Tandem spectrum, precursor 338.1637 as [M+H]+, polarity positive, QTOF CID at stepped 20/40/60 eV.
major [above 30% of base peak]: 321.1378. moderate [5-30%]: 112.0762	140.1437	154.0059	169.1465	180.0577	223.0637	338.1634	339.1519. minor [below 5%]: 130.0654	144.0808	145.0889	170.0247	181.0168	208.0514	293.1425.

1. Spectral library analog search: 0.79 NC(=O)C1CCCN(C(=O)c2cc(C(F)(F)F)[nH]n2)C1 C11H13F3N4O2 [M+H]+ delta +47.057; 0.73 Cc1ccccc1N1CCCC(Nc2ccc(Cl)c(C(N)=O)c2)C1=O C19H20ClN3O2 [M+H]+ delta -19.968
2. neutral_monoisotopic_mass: 337.1557
3. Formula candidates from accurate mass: C14H27NO6S (+1.5 ppm), C17H24ClN3O2 (+2.1 ppm), C15H23N5O2S (-2.4 ppm), C18H19N5O2 (+7.6 ppm); 39 CHNOPSFCl formulas within 10 ppm
4. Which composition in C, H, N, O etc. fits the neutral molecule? C17H24ClN3O2
5. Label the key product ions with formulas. 321.1378 C17H22ClN2O2+, 223.0637 C11H12ClN2O+, 180.0577 C10H11ClN+, 169.1465 C10H19NO+, 112.0762 C6H10NO+
6. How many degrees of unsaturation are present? 7
7. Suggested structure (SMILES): CC(C)(C)CN1CCCC(Nc2ccc(Cl)c(C(N)=O)c2)C1=O
